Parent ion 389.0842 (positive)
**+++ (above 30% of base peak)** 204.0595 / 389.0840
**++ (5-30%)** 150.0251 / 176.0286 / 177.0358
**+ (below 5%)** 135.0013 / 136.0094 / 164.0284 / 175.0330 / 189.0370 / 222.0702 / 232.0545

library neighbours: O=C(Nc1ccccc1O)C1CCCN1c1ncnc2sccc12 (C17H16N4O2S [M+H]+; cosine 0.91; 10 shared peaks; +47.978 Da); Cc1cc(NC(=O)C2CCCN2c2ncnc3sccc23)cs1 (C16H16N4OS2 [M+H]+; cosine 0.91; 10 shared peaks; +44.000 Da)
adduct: [M+H]+
formula: C18H17ClN4O2S
precursor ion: C18H18ClN4O2S+
fragments: 232.0545 C11H10N3OS+, 204.0595 C10H10N3S+, 136.0094 C6H4N2S+
smiles: COc1cc(NC(=O)C2CCCN2c2ncnc3sccc23)ccc1Cl
instrument: Bruker timsTOF Pro 2
collision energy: stepped 20/40/60 eV
ccs: 195.3
